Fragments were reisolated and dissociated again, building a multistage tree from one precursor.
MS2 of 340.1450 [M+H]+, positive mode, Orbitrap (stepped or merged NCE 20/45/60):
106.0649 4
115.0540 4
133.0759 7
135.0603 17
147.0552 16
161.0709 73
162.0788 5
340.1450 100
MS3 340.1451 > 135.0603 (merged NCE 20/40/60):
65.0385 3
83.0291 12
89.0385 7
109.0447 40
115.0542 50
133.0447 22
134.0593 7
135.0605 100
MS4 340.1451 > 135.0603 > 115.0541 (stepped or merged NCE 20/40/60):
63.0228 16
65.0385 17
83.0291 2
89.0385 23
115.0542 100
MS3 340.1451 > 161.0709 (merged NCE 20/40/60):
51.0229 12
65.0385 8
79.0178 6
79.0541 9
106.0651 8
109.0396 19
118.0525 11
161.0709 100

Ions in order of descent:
C19H19FN3O2+ -(C10H11N3O2)-> C9H8F+ -(FH)-> C9H7+
C19H19FN3O2+ -(C10H10FNO)-> C9H9N2O+
Question: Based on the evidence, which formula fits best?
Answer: C19H18FN3O2
Question: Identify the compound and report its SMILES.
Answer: Cn1nccc1-c1ccc(CNC(=O)C2(c3ccc(F)cc3)CC2)o1
